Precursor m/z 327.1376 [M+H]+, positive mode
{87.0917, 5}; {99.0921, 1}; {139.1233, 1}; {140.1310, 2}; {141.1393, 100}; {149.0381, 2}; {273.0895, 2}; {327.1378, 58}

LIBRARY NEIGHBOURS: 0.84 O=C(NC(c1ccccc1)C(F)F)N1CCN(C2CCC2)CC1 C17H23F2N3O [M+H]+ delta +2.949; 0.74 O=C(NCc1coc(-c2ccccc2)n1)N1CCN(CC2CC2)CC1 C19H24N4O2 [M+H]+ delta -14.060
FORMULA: C15H22N2O4S
PRECURSOR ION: C15H23N2O4S+
SMILES: COc1cccc(O)c1S(=O)(=O)N1CCN(CC2CC2)CC1
INSTRUMENT: Bruker timsTOF Pro 2
COLLISION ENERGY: 20 eV
CCS: 172.2
